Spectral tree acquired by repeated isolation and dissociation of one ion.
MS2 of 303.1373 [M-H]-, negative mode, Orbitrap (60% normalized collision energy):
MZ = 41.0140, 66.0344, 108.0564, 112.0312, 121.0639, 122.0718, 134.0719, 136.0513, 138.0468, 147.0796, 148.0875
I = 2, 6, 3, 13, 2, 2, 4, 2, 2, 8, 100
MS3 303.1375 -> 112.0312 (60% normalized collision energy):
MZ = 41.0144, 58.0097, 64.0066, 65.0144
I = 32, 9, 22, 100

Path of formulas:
C14H16FN6O- -(C10H13N3O)-> C4H3FN3-
{"formula": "C14H17FN6O", "smiles": "Fc1cnc(NCC2CCC(c3nc(C4CC4)n[nH]3)O2)nc1", "name": "N-{[(2R,5S)-5-(3-cyclopropyl-1H-1,2,4-triazol-5-yl)oxolan-2-yl]methyl}-5-fluoropyrimidin-2-amine"}
